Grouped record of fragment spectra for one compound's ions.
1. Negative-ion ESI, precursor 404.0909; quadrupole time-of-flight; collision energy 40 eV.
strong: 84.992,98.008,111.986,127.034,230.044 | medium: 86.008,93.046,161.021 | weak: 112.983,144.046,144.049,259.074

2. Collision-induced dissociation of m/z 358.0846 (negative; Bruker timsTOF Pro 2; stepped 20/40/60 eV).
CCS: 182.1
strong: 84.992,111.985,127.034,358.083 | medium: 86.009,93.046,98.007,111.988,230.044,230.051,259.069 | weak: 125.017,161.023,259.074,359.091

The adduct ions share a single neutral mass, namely 359.0927 from 404.0909 as [M+HCOO]-; 359.0919 from 358.0846 as [M-H]-.
- Best-fit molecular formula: C15H16F3N3O2S
- What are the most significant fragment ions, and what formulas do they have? from the [M+HCOO]- precursor, 127.034 C5H7N2S-, 98.008 C4H4NS-, 84.992 CF3O-
- What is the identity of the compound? 3-[(2-methyl-1,3-thiazol-5-yl)methyl]-1-[(1S)-1-[4-(trifluoromethoxy)phenyl]ethyl]urea
- Structure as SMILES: Cc1ncc(CNC(=O)NC(C)c2ccc(OC(F)(F)F)cc2)s1
